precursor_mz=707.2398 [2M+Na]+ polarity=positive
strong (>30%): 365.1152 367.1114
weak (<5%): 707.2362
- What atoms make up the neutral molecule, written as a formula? C18H19ClN4O
- Hydrogen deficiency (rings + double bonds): 11
- MS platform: Bruker timsTOF Pro 2
- Which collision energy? 20 eV
- CCS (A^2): 256.3
